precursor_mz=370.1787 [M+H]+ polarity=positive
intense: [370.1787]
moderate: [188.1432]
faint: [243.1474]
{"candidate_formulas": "C18H28FN3S2 (+1.5 ppm), C20H24ClN5 (-1.6 ppm), C16H25FN5O2P (-4.2 ppm), C17H25ClFN5O (-4.7 ppm); 32 CHNOPSFCl formulas within 5 ppm", "formula": "C20H24ClN5", "fragments": "188.1432 C13H18N+", "groups": "tertiary amine, benzene ring, piperidine, pyrimidine, aryl chloride", "smiles": "n1c(Cl)nc(N(C)C2CN(Cc3ccccc3)CCC2C)c2cc[nH]c12", "instrument": "Orbitrap ID-X", "collision_energy": "20% (normalized)"}
